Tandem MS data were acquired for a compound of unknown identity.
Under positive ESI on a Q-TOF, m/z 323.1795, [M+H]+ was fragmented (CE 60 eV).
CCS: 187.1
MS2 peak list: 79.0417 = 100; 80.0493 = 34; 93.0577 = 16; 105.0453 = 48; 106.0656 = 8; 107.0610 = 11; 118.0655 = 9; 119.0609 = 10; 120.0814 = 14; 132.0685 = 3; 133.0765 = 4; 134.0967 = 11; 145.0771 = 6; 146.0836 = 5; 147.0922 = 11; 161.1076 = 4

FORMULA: C17H26N2O2S
GROUPS: sulfonamide, pyridine
SMILES: CC1(C)CN(S(=O)(=O)CCC2CCCC2)C1c1ccncc1
NAME: 4-[1-(2-cyclopentylethanesulfonyl)-3,3-dimethylazetidin-2-yl]pyridine
